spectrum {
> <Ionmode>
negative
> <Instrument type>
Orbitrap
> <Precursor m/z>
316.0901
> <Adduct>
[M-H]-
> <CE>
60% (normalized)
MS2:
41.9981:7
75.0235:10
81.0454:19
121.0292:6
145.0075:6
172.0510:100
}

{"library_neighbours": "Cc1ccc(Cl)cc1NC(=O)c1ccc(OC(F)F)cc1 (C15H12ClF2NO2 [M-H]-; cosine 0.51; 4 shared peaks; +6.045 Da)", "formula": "C16H13F2N3O2", "groups": "amide; benzene ring; pyrazole", "smiles": "Cc1[nH]nc2cc(NC(=O)c3cccc(OC(F)F)c3)ccc12"}
